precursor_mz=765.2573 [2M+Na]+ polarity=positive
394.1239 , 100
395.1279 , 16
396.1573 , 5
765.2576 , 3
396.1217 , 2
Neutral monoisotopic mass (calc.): 371.1337. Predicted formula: C16H25N3O3S2. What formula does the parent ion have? C32H50N6NaO6S4+. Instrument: Bruker timsTOF Pro 2. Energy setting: 20 eV. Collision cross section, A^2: 260.2.
